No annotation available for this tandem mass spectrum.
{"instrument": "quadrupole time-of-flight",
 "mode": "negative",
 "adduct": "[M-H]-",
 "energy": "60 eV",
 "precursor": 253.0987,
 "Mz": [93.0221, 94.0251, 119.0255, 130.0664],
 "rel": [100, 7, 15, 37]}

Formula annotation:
C15H14N2O2
Which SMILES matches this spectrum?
Cc1cccc2c1CCN2C(=O)c1cc[nH]c(=O)c1
